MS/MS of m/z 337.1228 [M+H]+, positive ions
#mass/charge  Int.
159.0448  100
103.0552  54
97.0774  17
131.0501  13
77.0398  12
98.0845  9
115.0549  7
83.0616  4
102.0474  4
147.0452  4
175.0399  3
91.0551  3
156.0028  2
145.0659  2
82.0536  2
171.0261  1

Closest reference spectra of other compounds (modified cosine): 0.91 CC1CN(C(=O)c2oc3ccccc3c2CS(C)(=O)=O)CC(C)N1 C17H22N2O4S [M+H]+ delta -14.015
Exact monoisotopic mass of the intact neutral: 336.1144
Formula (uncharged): C16H20N2O4S
Identify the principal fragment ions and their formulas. 159.0448 C10H7O2+, 131.0501 C9H7O+, 115.0549 C9H7+, 103.0552 C8H7+, 98.0845 C5H10N2+, 97.0774 C5H9N2+, 83.0616 C4H7N2+, 77.0398 C6H5+
Characteristic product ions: 77.0398 = phenyl
SMILES: C(c1c(C(=O)N2CCNCC2C)oc2ccccc12)S(C)(=O)=O
Instrument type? Bruker timsTOF Pro 2
Which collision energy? 60 eV
Collision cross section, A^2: 174.7
